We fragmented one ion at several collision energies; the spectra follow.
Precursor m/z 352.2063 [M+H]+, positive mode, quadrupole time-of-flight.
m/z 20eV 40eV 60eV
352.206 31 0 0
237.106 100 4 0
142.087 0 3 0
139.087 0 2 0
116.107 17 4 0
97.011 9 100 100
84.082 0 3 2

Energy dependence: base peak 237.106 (C12H17N2OS+) at low CE -> 97.011 (C5H5S+) at high CE.
{"fragments": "237.106 C12H17N2OS+, 116.107 C6H14NO+, 97.011 C5H5S+", "formula": "C18H29N3O2S", "smiles": "c1ccsc1CN1CCC(CNC(=O)N2CCCC(OC)C2)CC1", "name": "3-methoxy-N-({1-[(thiophen-2-yl)methyl]piperidin-4-yl}methyl)piperidine-1-carboxamide"}
